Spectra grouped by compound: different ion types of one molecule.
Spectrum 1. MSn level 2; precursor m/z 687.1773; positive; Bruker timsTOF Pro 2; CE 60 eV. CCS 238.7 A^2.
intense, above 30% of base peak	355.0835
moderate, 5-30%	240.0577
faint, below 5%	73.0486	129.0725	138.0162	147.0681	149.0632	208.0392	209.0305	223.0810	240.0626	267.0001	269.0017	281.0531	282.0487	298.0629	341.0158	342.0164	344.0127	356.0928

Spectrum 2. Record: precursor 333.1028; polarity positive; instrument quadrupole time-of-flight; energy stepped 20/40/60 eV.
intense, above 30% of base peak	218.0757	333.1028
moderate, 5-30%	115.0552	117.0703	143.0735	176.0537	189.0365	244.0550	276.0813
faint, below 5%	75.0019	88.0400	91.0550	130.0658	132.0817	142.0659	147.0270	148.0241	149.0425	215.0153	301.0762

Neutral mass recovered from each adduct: 332.0940 from 687.1773 as [2M+Na]+; 332.0955 from 333.1028 as [M+H]+.
Anyone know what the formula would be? C15H16N4O3S. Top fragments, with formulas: from the [2M+Na]+ precursor, 355.0835 C15H16N4NaO3S+, 138.0162 C4H5NNaO3+. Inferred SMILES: COC(=O)NCC(=O)Nc1nnc(C2(c3ccccc3)CC2)s1.
